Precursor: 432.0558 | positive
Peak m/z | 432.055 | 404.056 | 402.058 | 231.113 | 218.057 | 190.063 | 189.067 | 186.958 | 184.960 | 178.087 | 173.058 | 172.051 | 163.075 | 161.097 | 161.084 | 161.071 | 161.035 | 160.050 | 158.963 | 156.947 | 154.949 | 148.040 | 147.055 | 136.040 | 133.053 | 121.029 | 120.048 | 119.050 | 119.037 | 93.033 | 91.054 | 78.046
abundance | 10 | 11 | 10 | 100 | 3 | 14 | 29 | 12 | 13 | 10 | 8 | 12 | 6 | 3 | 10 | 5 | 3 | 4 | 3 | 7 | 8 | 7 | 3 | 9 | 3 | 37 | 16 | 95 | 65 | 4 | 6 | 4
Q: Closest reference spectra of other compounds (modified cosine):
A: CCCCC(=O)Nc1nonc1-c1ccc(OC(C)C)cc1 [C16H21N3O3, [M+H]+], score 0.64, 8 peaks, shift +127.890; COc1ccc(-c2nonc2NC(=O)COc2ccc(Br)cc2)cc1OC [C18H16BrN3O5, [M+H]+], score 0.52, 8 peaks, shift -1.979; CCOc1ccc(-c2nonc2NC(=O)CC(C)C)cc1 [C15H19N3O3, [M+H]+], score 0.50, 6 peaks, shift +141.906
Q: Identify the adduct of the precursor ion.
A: [M+H]+
Q: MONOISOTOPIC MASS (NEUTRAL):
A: 431.0481
Q: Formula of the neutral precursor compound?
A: C19H18BrN3O4
Q: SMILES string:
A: CC(C)Oc1ccc(-c2nonc2NC(=O)COc2ccc(Br)cc2)cc1
Q: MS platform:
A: Bruker timsTOF Pro 2
Q: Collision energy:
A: stepped 20/40/60 eV
Q: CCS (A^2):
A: 194.9
